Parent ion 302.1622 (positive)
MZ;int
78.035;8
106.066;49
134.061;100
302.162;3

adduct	[M+H]+
candidate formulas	C15H19N5O2 (+3.5 ppm), C7H24ClN9S (-4.9 ppm), C15H27NOS2 (+5.0 ppm); 22 CHNOPSFCl formulas within 10 ppm
formula	C15H19N5O2
fragments	134.061 C8H8NO+, 106.066 C7H8N+, 78.035 C5H4N+
smiles	O=C(CCc1ccccn1)N1CCC(c2nc(=O)[nH][nH]2)CC1
instrument	Bruker timsTOF Pro 2
collision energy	20/40/60 eV combined
ccs	164.3
